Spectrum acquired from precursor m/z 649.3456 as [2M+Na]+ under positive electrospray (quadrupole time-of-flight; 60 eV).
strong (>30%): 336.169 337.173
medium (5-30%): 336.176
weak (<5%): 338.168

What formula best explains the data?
C18H23N3O2
Interpreted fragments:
336.169 C18H23N3NaO2+
